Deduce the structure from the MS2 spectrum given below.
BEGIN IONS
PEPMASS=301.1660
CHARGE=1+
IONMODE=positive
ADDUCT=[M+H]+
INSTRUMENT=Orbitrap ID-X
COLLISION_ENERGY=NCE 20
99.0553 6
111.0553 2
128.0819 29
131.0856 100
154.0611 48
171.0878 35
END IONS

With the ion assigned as [M+H]+, the free molecule has mass 301.1660 - 1.0073 = 300.1587.
Q: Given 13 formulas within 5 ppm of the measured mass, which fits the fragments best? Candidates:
C16H20N4O2 +0.3 ppm, 100%
C8H22ClFN8O -0.6 ppm, 46%
C11H21ClN8 +3.2 ppm, 46%
C13H21FN4O3 -3.5 ppm, 100%
Rather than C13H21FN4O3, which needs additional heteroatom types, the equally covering C16H20N4O2 is selected (+0.3 ppm, RDBE 9).
Here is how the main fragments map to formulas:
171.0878 C6H11N4O2+, loss of C10H10
154.0611 C6H8N3O2+, loss of C10H13N
131.0856 C10H11+, loss of C6H10N4O2
128.0819 C5H10N3O+, loss of C11H11NO
99.0553 C4H7N2O+, loss of C12H14N2O
Final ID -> C1CCC(NC(=O)NCCc2nc(C)no2)c2ccccc21 | C16H20N4O2
